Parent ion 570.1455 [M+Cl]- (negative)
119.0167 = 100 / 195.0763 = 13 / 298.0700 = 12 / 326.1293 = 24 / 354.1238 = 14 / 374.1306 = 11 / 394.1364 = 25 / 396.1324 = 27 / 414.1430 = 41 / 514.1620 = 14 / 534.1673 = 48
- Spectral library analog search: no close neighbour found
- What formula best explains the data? C23H29F4N3O5S
- SMILES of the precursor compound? CCC(NC(=O)C(CS(=O)(=O)CC1CC1)NC(c1ccc(F)cc1)C(F)(F)F)C(=O)C(=O)NC1CC1
- Instrument: Orbitrap ID-X
- Energy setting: NCE 20
